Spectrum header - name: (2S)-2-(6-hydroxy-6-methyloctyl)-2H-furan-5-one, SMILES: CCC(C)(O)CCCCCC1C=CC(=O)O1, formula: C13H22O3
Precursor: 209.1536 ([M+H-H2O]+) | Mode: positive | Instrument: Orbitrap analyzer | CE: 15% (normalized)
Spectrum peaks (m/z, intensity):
{"m_z": [69.070,107.085,123.117,149.132,163.148,173.133,191.143,209.154], "relInt": [0.28,0.37,0.42,0.51,0.91,0.27,1.00,0.44]}
